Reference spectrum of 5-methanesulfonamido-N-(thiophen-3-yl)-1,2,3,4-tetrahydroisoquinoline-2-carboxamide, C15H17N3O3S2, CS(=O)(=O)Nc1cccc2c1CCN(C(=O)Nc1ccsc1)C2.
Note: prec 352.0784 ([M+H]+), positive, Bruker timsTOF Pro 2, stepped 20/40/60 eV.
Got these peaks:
103.055;24.1 = C8H7+
117.058;7.6 = C8H7N+
119.073;3.3 = C8H9N+
126.001;2.4 = C5H4NOS+
129.058;3.1 = C9H7N+
130.066;85.7 = C9H8N+
132.081;49.2 = C9H10N+
145.077;20.0 = C9H9N2+
146.084;30.9 = C9H10N2+
148.100;11.9 = C9H12N2+
174.079;31.2 = C10H10N2O+
210.059;15.8 = C10H12NO2S+
227.086;100.0 = C10H15N2O2S+
253.065;36.0 = C11H13N2O3S+
352.079;60.0 = C15H18N3O3S2+
Ion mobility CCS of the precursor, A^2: 181.9
